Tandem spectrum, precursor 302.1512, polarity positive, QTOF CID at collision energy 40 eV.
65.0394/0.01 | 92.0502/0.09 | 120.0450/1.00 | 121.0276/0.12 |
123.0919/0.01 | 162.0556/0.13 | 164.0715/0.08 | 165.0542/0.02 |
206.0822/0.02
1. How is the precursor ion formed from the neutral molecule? [M+H]+
2. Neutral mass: 301.1426
3. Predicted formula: C16H19N3O3
4. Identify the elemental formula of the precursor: C16H20N3O3+
5. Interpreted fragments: 164.0715 C9H10NO2+; 162.0556 C9H8NO2+; 121.0276 C7H5O2+; 120.0450 C7H6NO+; 92.0502 C6H6N+
6. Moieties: ester; amide; benzene ring; pyrazole
7. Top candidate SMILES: C(C)(=O)Nc1ccc(C(=O)OCCn2nc(C)cc2C)cc1
